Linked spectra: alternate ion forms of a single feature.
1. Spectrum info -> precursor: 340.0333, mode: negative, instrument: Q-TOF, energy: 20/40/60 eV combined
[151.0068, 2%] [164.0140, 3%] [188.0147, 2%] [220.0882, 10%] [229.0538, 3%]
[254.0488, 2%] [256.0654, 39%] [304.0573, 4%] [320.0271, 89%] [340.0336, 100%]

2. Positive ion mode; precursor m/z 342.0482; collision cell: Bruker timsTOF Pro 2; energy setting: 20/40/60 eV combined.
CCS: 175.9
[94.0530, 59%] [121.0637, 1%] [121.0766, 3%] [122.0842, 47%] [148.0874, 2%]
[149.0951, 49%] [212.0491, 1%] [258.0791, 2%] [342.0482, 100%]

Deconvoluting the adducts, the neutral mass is 341.0406 from 340.0333 as [M-H]-, 341.0409 from 342.0482 as [M+H]+.
FORMULA: C14H13ClFN3O2S
FRAGMENTS: from the [M+H]+ precursor, 122.0842 C7H10N2+; 121.0766 C7H9N2+; 94.0530 C5H6N2+
SMILES: N(c1cnc2c(n1)CCCC2)S(=O)(=O)c1c(F)cccc1Cl
